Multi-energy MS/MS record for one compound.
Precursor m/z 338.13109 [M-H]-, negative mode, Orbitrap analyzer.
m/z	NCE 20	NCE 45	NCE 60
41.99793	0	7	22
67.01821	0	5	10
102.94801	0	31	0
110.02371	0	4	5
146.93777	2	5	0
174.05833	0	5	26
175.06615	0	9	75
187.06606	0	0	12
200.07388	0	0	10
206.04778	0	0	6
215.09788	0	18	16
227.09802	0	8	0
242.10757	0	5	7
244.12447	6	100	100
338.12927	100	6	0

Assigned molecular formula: C19H18FN3O2. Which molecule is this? 3-[3-(4-FLUOROPHENYL)-1H-PYRAZOL-5-YL]-1-(FURAN-3-CARBONYL)PIPERIDINE. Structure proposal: C1(c2cc(-c3ccc(F)cc3)n[nH]2)CCCN(C(=O)c2ccoc2)C1.
